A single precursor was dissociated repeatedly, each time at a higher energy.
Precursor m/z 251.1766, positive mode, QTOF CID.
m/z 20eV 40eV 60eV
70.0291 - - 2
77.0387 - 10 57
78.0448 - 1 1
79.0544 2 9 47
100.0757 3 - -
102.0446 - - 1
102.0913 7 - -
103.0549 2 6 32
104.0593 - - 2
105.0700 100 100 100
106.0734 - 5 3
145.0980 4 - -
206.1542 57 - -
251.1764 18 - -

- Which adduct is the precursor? [M+H]+
- Assigned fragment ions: 206.1542 C13H20NO+, 105.0700 C8H9+, 103.0549 C8H7+, 79.0544 C6H7+, 77.0387 C6H5+
- Molecular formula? C14H22N2O2
- Identify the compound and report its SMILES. COCCN(Cc1cccc(C)c1)C(C)C(N)=O
